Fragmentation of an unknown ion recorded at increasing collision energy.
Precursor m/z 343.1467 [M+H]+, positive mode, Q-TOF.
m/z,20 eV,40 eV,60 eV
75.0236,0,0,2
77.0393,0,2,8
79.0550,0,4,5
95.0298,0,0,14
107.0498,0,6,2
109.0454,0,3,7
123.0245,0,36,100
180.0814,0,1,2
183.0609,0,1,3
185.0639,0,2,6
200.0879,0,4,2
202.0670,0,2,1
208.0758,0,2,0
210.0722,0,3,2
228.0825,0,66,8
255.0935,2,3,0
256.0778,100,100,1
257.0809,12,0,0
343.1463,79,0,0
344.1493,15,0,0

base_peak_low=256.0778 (C15H11FNO2+); base_peak_high=123.0245 (C7H4FO+)
1. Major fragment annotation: 256.0778 C15H11FNO2+; 228.0825 C14H11FNO+; 123.0245 C7H4FO+; 95.0298 C6H4F+
2. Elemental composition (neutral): C19H19FN2O3
3. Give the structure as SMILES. Cc1ccc(C(=O)NC2CCOC2)cc1NC(=O)c1ccccc1F
